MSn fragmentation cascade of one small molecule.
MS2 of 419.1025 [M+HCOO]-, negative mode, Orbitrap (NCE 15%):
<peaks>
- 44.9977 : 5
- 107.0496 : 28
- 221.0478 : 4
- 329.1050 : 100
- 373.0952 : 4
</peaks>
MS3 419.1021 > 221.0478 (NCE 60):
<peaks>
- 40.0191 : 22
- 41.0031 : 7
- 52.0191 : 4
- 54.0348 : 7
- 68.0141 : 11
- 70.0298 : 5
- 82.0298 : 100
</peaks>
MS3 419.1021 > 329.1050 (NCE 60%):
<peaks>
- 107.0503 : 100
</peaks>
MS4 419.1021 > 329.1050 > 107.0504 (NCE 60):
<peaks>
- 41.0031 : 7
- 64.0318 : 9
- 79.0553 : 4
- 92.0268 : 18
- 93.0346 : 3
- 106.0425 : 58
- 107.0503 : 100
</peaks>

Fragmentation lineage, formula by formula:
C20H20ClN2O6- -(C9H10O5)-> C11H10ClN2O-
C20H20ClN2O6- -(C2H2O4)-> C18H18ClN2O2- -(C11H11ClN2O)-> C7H7O-
1. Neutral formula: C19H19ClN2O4
2. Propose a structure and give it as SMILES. Cc1ccccc1OCC(=O)NCC1CN(c2cccc(Cl)c2)C(=O)O1
